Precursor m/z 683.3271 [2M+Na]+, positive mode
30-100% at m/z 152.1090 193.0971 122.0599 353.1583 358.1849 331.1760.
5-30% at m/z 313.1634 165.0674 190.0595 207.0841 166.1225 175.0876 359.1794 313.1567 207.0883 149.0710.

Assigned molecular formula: C17H22N4O3
Precursor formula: C34H44N8NaO6+
Number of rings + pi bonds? 9
Structure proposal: COc1cccnc1CNC(=O)c1c2c(nn1C)C(C)OC(C)C2
Instrument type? Bruker timsTOF Pro 2
Which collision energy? 60 eV
CCS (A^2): 258.4
